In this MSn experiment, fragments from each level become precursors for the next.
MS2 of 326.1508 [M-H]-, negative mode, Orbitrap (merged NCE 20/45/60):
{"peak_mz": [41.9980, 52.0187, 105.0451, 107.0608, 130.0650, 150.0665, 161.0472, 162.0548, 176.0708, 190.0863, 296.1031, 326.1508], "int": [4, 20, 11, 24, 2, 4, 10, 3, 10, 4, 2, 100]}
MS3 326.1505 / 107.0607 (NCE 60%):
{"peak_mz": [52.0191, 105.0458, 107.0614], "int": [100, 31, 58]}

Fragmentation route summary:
C18H20N3O3-, minus C12H13NO3 gives C6H7N2-
What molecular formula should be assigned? C18H21N3O3
Connectivity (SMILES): COc1cc2c(cc1OC)C(NC(=O)c1n[nH]c3c1CCC3)CC2
Name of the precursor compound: N-(5,6-dimethoxy-2,3-dihydro-1H-inden-1-yl)-1,4,5,6-tetrahydrocyclopenta[c]pyrazole-3-carboxamide
